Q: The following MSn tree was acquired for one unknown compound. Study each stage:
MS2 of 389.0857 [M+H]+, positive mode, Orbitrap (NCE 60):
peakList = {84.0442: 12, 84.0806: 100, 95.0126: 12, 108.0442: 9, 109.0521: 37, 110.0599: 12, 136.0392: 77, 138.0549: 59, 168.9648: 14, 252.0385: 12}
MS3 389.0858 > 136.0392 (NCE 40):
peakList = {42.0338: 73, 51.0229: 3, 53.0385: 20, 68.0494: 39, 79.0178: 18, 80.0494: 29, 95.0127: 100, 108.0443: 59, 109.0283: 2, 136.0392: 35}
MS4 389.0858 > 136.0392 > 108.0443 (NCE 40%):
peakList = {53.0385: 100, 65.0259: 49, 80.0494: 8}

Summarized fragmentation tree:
C19H22BrN2O2+ -(C12H16BrN)-> C7H6NO2+ -(CO)-> C6H6NO+
{"formula": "C19H21BrN2O2", "smiles": "Cn1cc(C(=O)N2CCCCC2Cc2ccccc2Br)ccc1=O"}
